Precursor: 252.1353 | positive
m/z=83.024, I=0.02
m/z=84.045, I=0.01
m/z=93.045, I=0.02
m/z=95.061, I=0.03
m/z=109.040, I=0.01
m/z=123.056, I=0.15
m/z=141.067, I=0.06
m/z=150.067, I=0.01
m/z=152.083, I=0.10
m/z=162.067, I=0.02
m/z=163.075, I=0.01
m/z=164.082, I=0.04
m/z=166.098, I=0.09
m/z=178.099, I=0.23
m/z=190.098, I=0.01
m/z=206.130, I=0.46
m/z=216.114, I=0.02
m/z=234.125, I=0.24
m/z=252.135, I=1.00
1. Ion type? [M+H]+
2. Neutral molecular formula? C12H17N3O3
3. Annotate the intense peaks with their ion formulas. 234.125 C12H16N3O2+, 206.130 C11H16N3O+, 178.099 C9H12N3O+
4. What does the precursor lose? H2O (water) to 234.125, CH2O2 (formic acid (or H2O + CO)) to 206.130
5. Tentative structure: COc1cc(C)nc(N2CCCC(C(=O)O)C2)n1
6. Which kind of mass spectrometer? Bruker timsTOF Pro 2
7. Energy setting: 20/40/60 eV combined
